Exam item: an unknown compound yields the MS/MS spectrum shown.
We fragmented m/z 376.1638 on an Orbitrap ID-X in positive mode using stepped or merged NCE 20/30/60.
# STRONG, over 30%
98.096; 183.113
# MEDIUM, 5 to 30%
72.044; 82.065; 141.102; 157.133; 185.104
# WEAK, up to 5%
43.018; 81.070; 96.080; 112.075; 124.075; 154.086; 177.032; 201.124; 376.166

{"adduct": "[M+H]+", "neutral_mass": "375.1570", "precursor_ion": "C17H22F4N3O2+", "formula": "C17H21F4N3O2", "groups": "amide; urea; benzene ring; piperidine; trifluoromethyl; aryl fluoride", "smiles": "CC(=O)NCC1CCN(C(=O)NCc2ccc(F)cc2C(F)(F)F)CC1"}
